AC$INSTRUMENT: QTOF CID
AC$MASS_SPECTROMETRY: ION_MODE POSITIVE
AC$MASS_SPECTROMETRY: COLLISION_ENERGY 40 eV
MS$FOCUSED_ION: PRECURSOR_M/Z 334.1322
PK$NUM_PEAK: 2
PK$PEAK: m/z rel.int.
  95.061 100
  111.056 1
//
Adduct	[M+H]+
Neutral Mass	333.1244
Formula	C17H20ClN3O2
Precursor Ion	C17H21ClN3O2+
Fragments	95.061 C5H7N2+
Smiles	Cc1cc(Cl)cc2c1N(C(=O)COCc1ccnn1C)CCC2
